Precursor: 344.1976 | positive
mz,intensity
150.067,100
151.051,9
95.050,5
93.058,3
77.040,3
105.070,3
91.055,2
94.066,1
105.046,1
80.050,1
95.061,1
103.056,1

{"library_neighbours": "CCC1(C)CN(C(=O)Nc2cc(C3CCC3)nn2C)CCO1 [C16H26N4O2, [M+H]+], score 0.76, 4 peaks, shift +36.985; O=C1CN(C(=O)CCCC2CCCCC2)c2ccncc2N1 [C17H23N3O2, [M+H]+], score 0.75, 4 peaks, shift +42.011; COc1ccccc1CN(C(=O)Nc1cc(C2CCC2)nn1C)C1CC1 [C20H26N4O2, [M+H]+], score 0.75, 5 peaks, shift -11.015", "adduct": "[M+H]+", "candidate_formulas": "C11H27ClFN7O2 (+1.3 ppm), C19H25N3O3 (+2.1 ppm), C15H29F3NO2P (+4.4 ppm), C12H30FN5OS2 (+8.0 ppm); 40 CHNOPSFCl formulas within 10 ppm", "formula": "C19H25N3O3", "fragments": "151.051 C7H7N2O2+; 150.067 C7H8N3O+; 95.050 C6H7O+", "smiles": "c1c(OCCNC(=O)c2c(C)c(C)n[nH]c2=O)cccc1C(C)(C)C", "instrument": "Bruker timsTOF Pro 2", "collision_energy": "60 eV", "ccs": "189.8"}
